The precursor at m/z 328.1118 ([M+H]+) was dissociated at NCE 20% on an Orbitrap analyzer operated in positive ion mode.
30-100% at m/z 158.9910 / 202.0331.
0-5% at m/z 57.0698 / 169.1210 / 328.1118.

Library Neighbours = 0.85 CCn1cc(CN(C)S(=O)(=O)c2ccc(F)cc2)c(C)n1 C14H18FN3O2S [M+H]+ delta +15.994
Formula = C14H18FN3O3S
Smiles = CN(Cc1noc(C(C)(C)C)n1)S(=O)(=O)c1ccc(F)cc1
